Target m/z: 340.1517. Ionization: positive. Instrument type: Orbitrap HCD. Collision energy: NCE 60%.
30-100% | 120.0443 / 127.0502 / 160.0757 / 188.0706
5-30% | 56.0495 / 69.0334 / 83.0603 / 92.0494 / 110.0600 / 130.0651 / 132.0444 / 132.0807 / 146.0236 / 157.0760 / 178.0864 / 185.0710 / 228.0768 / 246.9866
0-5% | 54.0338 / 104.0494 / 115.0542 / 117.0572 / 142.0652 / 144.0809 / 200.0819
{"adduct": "[M+H]+", "neutral_mass": "339.1444", "precursor_ion": "C16H18N7O2+", "fragments": "188.0706 C11H10NO2+, 160.0757 C10H10NO+, 146.0236 C8H4NO2+, 132.0444 C8H6NO+, 120.0443 C7H6NO+", "formula": "C16H17N7O2", "rdbe": "12", "smiles": "Cn1ccnc1C(=O)c1cccc(NC(=O)CCCn2cnnn2)c1"}
